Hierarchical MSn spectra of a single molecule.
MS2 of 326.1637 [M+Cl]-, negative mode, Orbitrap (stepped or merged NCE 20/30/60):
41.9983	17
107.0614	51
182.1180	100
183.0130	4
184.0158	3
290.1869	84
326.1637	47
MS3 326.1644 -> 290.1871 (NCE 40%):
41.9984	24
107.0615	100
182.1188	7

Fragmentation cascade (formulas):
C16H25ClN3O2- -(ClH)-> C16H24N3O2-
1. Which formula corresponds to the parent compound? C16H25N3O2
2. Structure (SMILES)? Cc1cnccc1NC(=O)NC(C)(CO)C1CCCCC1
